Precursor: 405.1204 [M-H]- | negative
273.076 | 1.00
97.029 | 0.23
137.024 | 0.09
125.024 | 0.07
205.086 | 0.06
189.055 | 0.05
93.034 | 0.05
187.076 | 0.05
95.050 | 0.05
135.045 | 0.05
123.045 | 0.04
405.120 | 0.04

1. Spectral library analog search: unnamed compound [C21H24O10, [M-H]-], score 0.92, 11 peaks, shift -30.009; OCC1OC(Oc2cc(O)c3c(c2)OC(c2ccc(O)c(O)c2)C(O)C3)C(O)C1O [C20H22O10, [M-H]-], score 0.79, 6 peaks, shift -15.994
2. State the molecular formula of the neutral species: C20H22O9
3. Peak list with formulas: 273.076 C15H13O5-, 205.086 C12H13O3-, 137.024 C7H5O3-, 125.024 C6H5O3-, 97.029 C5H5O2-
4. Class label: Phenylpropanoids and polyketides > Flavonoids > Flavonoid glycosides
5. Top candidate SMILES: OCC1OC(Oc2cc(O)c3c(c2)OC(c2ccc(O)cc2)C(O)C3)C(O)C1O
6. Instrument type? Orbitrap ID-X
7. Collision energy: NCE 15/20/60 merged
